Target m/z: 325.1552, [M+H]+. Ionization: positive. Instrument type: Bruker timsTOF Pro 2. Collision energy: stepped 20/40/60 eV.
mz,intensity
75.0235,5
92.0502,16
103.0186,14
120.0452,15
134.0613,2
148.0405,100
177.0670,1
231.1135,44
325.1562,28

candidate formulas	C19H20N2O3 (+1.6 ppm), C7H20F4N8S (+3.5 ppm), C13H21N6O2P (+4.8 ppm), C19H20F4 (-6.8 ppm), C16H24N2O3S (-8.8 ppm); 42 CHNOPSFCl formulas within 10 ppm
formula	C19H20N2O3
fragments	231.1135 C13H15N2O2+, 148.0405 C8H6NO2+, 120.0452 C7H6NO+, 103.0186 C7H3O+, 92.0502 C6H6N+, 75.0235 C6H3+
smiles	NC(=O)c1cccc(C(=O)N2CCC(Oc3ccccc3)CC2)c1
name	3-(4-phenoxypiperidine-1-carbonyl)benzamide
